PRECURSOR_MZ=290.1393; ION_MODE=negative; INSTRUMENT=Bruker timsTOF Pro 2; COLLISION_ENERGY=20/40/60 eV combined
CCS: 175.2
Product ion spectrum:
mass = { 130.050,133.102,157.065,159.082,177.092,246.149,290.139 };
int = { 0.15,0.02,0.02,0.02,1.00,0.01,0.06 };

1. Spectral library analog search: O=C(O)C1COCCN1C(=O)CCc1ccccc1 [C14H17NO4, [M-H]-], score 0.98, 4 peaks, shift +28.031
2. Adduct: [M-H]-
3. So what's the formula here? C16H21NO4
4. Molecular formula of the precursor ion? C16H20NO4-
5. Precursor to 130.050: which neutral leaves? C11H12O
6. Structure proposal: O=C(CCc1ccc(C)cc1C)N1CCOCC1C(=O)O
7. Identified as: 4-[3-(2,4-dimethylphenyl)propanoyl]morpholine-3-carboxylic acid
